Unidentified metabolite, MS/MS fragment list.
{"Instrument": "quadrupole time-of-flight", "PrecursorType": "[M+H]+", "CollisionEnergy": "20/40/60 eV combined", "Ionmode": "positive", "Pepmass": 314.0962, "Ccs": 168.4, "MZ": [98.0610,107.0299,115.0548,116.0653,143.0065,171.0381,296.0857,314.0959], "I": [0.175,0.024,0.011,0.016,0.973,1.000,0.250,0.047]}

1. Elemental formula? C15H17ClFNO3
2. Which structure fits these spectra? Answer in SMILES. CC(C)(C(=O)NC1CC(C(=O)O)C1)c1ccc(Cl)cc1F
